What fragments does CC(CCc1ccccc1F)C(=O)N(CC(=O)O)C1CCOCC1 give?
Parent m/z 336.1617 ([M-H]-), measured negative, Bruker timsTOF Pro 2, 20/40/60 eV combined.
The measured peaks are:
86.0621:23
109.0467:38
112.0773:3
122.0977:7
140.1080:3
158.0824:73
170.1188:64
177.0715:2
272.1656:2
336.1619:100
CCS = 181.8
